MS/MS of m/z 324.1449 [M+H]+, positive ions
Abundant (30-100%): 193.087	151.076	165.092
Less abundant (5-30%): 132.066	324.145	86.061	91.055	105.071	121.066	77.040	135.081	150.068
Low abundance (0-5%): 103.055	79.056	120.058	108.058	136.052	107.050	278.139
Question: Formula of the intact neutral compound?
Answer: C16H21NO6
Question: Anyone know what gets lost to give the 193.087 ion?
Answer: C5H9NO3
Question: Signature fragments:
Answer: 91.055 = benzyl/tropylium; 77.040 = phenyl
Question: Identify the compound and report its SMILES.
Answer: COc1cc(CCC(=O)N2CCOC(C(=O)O)C2)cc(OC)c1
Question: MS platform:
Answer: Bruker timsTOF Pro 2
Question: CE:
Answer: stepped 20/40/60 eV
Question: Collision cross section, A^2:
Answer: 175.0
